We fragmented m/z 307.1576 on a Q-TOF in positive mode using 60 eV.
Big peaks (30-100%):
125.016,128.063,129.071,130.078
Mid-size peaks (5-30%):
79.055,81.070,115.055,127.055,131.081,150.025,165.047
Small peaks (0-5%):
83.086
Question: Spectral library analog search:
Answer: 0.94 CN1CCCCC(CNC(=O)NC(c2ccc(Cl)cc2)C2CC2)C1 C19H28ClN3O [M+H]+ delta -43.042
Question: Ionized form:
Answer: [M+H]+
Question: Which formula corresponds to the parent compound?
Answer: C17H23ClN2O
Question: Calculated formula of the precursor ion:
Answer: C17H24ClN2O+
Question: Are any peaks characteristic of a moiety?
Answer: 125.016 = chlorobenzyl
Question: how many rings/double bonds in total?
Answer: 7
Question: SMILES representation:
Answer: NC1CCCC(C(=O)N2CCCC2c2ccccc2Cl)C1
Question: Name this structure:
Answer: 3-[2-(2-chlorophenyl)pyrrolidine-1-carbonyl]cyclohexan-1-amine
